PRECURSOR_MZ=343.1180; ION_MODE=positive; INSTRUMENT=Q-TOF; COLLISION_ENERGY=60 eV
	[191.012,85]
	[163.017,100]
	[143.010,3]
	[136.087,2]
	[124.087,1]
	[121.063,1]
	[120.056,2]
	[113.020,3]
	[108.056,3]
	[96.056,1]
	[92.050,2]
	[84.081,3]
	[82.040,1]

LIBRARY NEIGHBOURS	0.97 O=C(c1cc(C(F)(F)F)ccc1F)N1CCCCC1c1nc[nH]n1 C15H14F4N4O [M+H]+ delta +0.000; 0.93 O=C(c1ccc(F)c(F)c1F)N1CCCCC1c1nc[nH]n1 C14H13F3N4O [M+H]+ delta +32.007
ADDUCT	[M+H]+
CANDIDATE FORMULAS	C15H14F4N4O (+1.0 ppm), C13H24Cl2N2O4 (-1.7 ppm), C14H22Cl2F2N2O (+8.8 ppm); 83 CHNOPSFCl formulas within 10 ppm
FORMULA	C15H14F4N4O
PRECURSOR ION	C15H15F4N4O+
FRAGMENTS	191.012 C8H3F4O+; 163.017 C7H3F4+; 143.010 C7H2F3+; 108.056 C5H6N3+
DIAGNOSTIC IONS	84.081 = tetrahydropyridinium (piperidine type)
GROUPS	amide; benzene ring; piperidine; trifluoromethyl; aryl fluoride
SMILES	O=C(c1cccc(C(F)(F)F)c1F)N1CCCCC1c1nc[nH]n1
NAME	1-[2-fluoro-3-(trifluoromethyl)benzoyl]-2-(1H-1,2,4-triazol-3-yl)piperidine
